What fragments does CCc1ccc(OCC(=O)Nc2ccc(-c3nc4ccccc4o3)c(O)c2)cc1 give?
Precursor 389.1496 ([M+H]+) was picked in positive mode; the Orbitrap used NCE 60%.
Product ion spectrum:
199.063 24
225.079 107 C14H11NO2+
226.074 228 C13H10N2O2+
227.082 40 C13H11N2O2+
239.082 129 C14H11N2O2+
253.061 22 C14H9N2O3+
267.076 999 C15H11N2O3+
